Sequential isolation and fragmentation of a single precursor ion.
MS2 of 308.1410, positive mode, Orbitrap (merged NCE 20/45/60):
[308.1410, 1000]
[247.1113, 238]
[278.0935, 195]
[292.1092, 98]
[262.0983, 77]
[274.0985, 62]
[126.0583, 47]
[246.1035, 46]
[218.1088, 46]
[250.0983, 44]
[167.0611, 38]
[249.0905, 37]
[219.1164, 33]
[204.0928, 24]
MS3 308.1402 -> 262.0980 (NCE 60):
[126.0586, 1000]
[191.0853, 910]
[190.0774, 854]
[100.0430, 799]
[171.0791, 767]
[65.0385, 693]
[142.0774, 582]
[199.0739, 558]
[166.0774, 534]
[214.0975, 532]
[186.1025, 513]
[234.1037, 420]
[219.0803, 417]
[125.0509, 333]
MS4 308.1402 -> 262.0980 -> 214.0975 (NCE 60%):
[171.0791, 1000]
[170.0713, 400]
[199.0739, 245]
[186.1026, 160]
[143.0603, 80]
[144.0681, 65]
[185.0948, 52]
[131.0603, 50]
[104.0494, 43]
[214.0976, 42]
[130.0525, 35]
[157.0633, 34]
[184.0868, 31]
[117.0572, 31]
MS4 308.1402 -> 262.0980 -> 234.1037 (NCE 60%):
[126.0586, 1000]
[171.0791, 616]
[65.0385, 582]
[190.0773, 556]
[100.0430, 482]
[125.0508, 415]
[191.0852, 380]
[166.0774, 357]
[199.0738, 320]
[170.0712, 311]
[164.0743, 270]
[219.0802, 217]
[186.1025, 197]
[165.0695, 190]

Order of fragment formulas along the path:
C15H19FN3O3+ -(C2H6O)-> C13H13FN3O2+ -(CHFO)-> C12H12N3O+
C15H19FN3O3+ -(C2H6O)-> C13H13FN3O2+ -(CO)-> C12H13FN3O+
adduct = [M+H]+
formula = C15H18FN3O3
smiles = CCc1ncnc(Nc2cc(OC)c(OC)c(OC)c2)c1F
